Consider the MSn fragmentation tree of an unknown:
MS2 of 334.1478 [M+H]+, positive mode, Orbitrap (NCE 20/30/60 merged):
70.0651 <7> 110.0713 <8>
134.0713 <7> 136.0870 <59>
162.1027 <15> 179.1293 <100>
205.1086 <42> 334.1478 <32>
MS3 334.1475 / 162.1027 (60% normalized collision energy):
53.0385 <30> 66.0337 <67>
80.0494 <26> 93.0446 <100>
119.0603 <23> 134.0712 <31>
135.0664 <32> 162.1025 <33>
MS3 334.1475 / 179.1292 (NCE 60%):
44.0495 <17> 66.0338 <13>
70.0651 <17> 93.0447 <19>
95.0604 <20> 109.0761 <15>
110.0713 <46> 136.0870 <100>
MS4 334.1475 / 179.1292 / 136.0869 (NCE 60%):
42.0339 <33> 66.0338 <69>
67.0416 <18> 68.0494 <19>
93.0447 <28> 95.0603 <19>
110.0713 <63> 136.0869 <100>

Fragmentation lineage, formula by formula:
C16H18F2N5O+, minus C7H6F2N2O gives C9H12N3+
C16H18F2N5O+, minus C7H3F2NO gives C9H15N4+, minus C2H5N gives C7H10N3+
FORMULA: C16H17F2N5O
SMILES: Cc1ccc(N2CCN(C(=O)Nc3cc(F)cc(F)c3)CC2)nn1
